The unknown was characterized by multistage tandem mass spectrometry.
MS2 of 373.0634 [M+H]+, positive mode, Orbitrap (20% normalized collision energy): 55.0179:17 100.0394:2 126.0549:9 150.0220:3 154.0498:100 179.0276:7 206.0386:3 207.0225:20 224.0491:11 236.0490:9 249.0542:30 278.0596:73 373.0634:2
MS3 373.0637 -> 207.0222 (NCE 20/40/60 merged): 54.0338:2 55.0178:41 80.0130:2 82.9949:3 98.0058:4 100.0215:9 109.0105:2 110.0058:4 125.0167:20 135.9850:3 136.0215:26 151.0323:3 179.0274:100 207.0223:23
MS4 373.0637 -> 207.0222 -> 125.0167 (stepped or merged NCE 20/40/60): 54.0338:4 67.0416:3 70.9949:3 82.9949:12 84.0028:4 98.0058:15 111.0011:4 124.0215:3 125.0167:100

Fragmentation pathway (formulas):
C13H17N4O5S2+ -(C4H10N2O3S)-> C9H7N2O2S+ -(C4H2O2)-> C5H5N2S+
Candidate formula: C13H16N4O5S2. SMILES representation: CS(=O)(=O)NC(=O)CCNC(=O)CCc1nc(-c2ccsc2)no1.
